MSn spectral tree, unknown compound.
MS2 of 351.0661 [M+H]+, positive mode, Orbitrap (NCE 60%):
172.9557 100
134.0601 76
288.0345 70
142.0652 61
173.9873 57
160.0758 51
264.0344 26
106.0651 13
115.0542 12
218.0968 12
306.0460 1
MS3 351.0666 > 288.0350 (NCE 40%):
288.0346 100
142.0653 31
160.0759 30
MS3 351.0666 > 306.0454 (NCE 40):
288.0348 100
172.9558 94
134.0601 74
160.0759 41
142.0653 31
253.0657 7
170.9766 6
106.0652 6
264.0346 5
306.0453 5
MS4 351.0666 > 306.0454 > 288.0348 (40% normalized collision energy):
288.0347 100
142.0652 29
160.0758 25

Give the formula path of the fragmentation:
C17H17Cl2N2O2+ -(CH5NO2)-> C16H12Cl2N+
C17H17Cl2N2O2+ -(CH3NO)-> C16H14Cl2NO+ -(H2O)-> C16H12Cl2N+
Question: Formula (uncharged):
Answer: C17H16Cl2N2O2
Question: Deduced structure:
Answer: CC(=O)c1ccc(C)cc1NC(C(N)=O)c1c(Cl)cccc1Cl
Question: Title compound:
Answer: loviride
